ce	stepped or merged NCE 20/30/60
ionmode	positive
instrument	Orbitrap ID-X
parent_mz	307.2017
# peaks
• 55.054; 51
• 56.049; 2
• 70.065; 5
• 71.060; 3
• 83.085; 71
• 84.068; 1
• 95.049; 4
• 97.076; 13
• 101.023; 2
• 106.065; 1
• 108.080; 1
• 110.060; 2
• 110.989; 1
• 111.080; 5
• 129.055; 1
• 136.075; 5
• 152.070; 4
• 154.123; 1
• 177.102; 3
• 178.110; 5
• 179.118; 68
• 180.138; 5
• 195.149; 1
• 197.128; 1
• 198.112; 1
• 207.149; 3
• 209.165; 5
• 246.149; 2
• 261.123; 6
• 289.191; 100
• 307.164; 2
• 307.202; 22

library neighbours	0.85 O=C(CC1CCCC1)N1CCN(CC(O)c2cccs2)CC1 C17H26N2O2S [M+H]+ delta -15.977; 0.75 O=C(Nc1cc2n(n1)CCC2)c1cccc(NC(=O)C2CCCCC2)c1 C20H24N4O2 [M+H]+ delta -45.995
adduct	[M+H]+
formula	C17H26N2O3
smiles	O=C(C1CCCCC1)N1CCN(CC(O)c2ccco2)CC1
